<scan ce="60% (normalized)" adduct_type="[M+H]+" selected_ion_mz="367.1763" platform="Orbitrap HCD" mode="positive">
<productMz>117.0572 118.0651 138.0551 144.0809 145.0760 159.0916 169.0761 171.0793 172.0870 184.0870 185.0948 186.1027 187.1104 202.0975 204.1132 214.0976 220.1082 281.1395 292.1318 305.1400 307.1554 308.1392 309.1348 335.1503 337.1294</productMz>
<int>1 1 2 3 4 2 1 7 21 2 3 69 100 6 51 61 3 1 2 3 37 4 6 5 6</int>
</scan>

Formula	C20H22N4O3
Smiles	C1CCc2nc3c(c(C)nn3C)c(C(=O)Nc3cc(OC)ccc3OC)c21
